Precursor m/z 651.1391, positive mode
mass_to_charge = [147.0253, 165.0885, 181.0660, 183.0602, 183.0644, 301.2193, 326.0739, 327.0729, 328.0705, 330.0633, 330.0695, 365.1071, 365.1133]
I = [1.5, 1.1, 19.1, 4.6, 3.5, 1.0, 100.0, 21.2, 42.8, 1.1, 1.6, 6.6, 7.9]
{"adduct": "[2M+H]+", "neutral_mass": "325.0652", "formula": "C14H16ClN3O2S", "name": "7-chloro-1-[(1-methyl-1H-pyrazol-4-yl)sulfonyl]-2,3,4,5-tetrahydro-1H-1-benzazepine", "smiles": "Cn1cc(S(=O)(=O)N2CCCCc3cc(Cl)ccc32)cn1", "instrument": "Bruker timsTOF Pro 2", "collision_energy": "40 eV", "ccs": "245.2"}
